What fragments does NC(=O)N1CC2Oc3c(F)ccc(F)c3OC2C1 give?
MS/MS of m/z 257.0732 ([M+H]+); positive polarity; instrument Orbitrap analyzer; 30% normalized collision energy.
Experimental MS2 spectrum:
small peaks	96.0443 [C5H6NO+]
mid-size peaks	69.0572 [C4H7N+] 94.0287 [C5H4NO+] 113.0708 [C5H9N2O+] 157.0096 [C7H3F2O2+] 240.0469 [C11H8F2NO3+] 257.0733 [C11H11F2N2O3+]
big peaks	68.0494 [C4H6N+] 70.0650 [C4H8N+] 214.0675 [C10H10F2NO2+]
